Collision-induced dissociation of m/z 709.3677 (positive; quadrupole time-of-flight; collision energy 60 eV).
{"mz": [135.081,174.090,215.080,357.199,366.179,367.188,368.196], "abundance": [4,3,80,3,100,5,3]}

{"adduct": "[2M+Na]+", "formula": "C19H25N3O3", "smiles": "c1(C(=O)NCc2ccc(C)c(OC)c2)c(C)nc(C(C)(C)C)[nH]c1=O"}
